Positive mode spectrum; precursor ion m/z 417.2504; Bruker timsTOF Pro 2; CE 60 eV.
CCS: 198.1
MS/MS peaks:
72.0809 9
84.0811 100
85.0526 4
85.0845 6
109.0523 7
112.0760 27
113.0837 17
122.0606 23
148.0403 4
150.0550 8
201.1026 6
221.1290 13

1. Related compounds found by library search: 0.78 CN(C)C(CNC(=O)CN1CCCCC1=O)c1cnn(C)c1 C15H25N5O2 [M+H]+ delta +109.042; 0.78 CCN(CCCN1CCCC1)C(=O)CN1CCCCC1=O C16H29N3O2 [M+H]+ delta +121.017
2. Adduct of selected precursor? [M+H]+
3. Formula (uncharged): C22H32N4O4
4. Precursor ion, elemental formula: C22H33N4O4+
5. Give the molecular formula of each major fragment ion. 221.1290 C12H17N2O2+, 201.1026 C12H13N2O+, 150.0550 C8H8NO2+, 148.0403 C8H6NO2+, 122.0606 C7H8NO+, 112.0760 C6H10NO+, 84.0811 C5H10N+, 72.0809 C4H10N+
6. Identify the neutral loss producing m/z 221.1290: C10H16N2O2
7. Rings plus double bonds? 9
8. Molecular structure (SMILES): CC(C)NC(=O)N1CCCC(C(=O)Nc2cccc(OCC(=O)N3CCCC3)c2)C1
